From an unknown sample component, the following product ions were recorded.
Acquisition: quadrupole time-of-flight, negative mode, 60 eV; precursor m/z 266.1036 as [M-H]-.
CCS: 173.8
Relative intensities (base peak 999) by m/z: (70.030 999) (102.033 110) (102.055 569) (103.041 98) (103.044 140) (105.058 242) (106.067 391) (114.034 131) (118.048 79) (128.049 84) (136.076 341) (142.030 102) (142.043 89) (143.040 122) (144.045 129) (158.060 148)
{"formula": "C13H17NO5", "smiles": "COCc1cc(NC(=O)C(C)OC)cc(C(=O)O)c1", "name": "3-(methoxymethyl)-5-(2-methoxypropanamido)benzoic acid"}
